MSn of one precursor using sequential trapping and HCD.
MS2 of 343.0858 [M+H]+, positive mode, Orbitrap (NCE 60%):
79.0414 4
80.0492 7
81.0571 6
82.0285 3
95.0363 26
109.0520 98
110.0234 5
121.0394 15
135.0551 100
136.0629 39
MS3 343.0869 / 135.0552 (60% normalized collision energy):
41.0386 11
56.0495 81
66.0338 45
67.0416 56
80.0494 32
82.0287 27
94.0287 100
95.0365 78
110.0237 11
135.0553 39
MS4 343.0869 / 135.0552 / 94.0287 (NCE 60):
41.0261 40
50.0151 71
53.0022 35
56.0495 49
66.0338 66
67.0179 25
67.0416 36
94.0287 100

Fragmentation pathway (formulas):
C16H15N4O3S+, minus C9H8N2O2S gives C7H7N2O+, minus C2H3N gives C5H4NO+
Question: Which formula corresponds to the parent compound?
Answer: C16H14N4O3S
Question: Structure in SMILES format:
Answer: O=S(=O)(c1cnn(-c2ccccc2)c1)N1CCOc2ccncc21
